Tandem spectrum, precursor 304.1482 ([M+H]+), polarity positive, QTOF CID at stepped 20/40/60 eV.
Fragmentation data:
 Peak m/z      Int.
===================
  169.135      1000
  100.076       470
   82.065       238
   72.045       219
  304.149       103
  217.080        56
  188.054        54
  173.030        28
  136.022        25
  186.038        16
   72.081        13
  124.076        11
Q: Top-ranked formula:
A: C16H21N3OS
Q: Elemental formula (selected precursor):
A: C16H22N3OS+
Q: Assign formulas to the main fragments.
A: 217.080 C12H13N2S+, 169.135 C9H17N2O+, 100.076 C5H10NO+, 82.065 C5H8N+, 72.045 C3H6NO+
Q: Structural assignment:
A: CN(C)C(=O)CCN1CCCC1c1nc2ccccc2s1
